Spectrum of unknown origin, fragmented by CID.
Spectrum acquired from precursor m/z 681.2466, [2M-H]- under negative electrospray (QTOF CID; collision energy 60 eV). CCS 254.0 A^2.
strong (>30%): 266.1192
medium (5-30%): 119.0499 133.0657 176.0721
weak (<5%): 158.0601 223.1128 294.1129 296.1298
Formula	C19H19NO5
Smiles	COc1ccc(CNC(=O)C2CCOc3ccccc32)cc1C(=O)O
Name	5-{[(3,4-dihydro-2H-1-benzopyran-4-yl)formamido]methyl}-2-methoxybenzoic acid
